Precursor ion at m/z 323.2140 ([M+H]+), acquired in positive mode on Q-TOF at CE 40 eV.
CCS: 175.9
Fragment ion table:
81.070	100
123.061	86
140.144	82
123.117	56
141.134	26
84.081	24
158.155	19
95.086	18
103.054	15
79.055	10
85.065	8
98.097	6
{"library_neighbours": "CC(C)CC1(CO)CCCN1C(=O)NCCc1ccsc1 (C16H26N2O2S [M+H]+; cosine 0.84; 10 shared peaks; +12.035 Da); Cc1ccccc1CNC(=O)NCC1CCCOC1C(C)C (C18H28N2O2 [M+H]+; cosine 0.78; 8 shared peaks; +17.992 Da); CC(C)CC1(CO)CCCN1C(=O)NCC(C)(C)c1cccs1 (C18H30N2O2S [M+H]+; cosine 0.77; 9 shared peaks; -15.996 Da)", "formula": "C18H27FN2O2", "smiles": "OCC1(CC(C)C)CCCN1C(=O)NCCc1ccc(F)cc1", "name": "N-[2-(4-fluorophenyl)ethyl]-2-(hydroxymethyl)-2-(2-methylpropyl)pyrrolidine-1-carboxamide"}
